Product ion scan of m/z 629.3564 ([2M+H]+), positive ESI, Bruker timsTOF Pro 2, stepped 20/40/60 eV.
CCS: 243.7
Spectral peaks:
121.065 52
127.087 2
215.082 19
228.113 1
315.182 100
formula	C17H22N4O2
smiles	COc1ccc(Cn2cc(C(=O)N3CCC(CN)C3)cn2)cc1
